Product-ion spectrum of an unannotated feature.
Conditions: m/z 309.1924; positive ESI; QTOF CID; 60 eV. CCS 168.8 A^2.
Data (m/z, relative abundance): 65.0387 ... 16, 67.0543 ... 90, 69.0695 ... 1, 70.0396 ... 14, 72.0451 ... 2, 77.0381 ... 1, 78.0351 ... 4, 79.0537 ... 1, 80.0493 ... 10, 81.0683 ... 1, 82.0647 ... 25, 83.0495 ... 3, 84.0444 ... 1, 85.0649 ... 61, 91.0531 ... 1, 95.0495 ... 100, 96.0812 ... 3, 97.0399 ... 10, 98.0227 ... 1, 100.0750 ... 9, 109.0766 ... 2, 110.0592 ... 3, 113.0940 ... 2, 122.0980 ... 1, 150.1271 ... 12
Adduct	[M+H]+
Formula	C15H24N4O3
Groups	amide; alcohol; pyrrolidine
Smiles	CCOC1(C(=O)N2CCC(O)(Cn3ccnn3)C2)CCCC1
